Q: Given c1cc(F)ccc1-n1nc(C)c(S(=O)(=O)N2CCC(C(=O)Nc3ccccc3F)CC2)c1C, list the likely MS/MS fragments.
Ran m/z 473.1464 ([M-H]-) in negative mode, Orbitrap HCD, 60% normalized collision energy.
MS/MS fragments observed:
63.9620 4
77.9650 6
78.9728 11
110.0406 24
134.0406 4
187.0669 4
188.0744 4
189.0827 77
253.0446 11
268.0556 100
